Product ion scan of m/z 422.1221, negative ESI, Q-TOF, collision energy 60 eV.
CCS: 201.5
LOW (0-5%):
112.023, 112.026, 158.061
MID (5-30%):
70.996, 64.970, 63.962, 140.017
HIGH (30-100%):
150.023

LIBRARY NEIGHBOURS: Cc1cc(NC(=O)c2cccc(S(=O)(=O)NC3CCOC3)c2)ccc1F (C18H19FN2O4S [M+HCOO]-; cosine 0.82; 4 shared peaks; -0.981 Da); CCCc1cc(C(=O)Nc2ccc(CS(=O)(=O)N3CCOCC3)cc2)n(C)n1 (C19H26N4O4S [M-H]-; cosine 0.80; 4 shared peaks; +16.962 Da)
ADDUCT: [M-H]-
FORMULA: C19H25N3O4S2
SMILES: Cc1nc(C)c(C(C)NC(=O)c2cc(S(=O)(=O)N3CCOCC3)ccc2C)s1
